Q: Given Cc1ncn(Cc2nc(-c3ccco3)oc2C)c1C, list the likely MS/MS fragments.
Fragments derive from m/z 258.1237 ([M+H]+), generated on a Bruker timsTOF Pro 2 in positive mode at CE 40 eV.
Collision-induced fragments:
S (above 30% of base peak): 94.029 [C5H4NO+], 97.077 [C5H9N2+], 162.056 [C9H8NO2+] | M (5-30%): 69.034 [C4H5O+]
CCS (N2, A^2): 162.8
